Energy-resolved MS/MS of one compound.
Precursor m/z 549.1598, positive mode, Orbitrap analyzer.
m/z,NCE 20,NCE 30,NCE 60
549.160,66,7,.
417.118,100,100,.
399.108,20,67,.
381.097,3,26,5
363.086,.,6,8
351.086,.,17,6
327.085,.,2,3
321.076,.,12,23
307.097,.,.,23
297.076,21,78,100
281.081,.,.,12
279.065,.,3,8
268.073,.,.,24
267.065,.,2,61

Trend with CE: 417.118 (C21H21O9+) dominant early, 297.076 (C17H13O5+) dominant late.
Adduct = [M+H]+
Formula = C26H28O13
Smiles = O=c1c(-c2ccc(O)cc2)coc2c(C3OC(COC4OCC(O)C(O)C4O)C(O)C(O)C3O)c(O)ccc12
Name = Puerarin 6''-O-xyloside
